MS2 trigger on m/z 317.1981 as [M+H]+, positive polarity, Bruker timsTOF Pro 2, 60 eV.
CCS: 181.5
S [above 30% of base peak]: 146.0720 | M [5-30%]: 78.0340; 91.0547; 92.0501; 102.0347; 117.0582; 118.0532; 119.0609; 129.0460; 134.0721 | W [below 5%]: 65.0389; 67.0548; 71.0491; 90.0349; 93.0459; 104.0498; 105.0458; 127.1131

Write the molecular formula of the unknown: C17H24N4O2. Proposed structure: Cc1nn(CC(=O)NC(C)(C)C2CCCCO2)c2ncccc12. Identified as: 2-{3-methyl-1H-pyrazolo[3,4-b]pyridin-1-yl}-N-[2-(oxan-2-yl)propan-2-yl]acetamide.
